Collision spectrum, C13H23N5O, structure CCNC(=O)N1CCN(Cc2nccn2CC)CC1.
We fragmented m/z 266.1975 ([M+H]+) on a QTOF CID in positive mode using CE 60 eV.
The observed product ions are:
81.045[1.00] C4H5N2+
109.077[0.67] C6H9N2+
99.092[0.21] C5H11N2+
84.069[0.09] C4H8N2+
70.066[0.07] C4H8N+
83.061[0.05] C4H7N2+
